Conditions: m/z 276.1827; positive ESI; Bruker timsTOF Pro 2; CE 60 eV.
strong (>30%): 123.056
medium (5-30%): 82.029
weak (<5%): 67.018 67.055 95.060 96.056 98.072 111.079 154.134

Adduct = [M+H]+
Formula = C14H21N5O
Smiles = n1(C)ncc(C(=O)Nc2cc(CC(C)C)nn2C)c1C
